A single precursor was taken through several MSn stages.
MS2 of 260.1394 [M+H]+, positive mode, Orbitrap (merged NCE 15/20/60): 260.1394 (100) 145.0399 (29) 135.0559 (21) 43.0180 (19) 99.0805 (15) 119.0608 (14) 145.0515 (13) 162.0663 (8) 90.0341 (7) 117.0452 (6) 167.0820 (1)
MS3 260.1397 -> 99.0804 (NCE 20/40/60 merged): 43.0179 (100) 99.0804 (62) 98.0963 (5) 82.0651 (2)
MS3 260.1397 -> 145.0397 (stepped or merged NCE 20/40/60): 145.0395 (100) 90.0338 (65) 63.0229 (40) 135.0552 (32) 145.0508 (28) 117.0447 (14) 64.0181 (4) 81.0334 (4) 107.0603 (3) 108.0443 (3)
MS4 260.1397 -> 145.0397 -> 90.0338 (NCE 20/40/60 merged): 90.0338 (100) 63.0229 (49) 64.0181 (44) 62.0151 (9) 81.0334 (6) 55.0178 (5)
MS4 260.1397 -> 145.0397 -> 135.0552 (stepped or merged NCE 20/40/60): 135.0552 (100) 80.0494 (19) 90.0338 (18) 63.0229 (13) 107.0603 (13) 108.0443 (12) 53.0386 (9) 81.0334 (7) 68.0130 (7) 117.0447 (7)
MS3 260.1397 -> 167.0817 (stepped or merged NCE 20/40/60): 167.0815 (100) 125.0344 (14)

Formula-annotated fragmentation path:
C14H18N3O2+ -(C8H7N3O)-> C6H11O+
C14H18N3O2+ -(C6H13NO)-> C8H5N2O+ -(C2HNO)-> C6H4N+
What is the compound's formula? C14H17N3O2
Structural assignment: c12cn[nH]c1cccc2C(=O)NC1(C)CCOC1C
